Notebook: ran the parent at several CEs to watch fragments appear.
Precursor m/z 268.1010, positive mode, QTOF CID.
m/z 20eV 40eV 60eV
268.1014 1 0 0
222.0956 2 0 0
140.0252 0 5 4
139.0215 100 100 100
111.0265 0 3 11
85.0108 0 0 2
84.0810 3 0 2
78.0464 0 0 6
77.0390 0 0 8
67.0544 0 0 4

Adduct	[M+H]+
Fragments	139.0215 C7H7OS+; 111.0265 C6H7S+
Formula	C13H17NO3S
Smiles	Cc1cc(C(=O)N2CCCCC2C(=O)O)sc1C
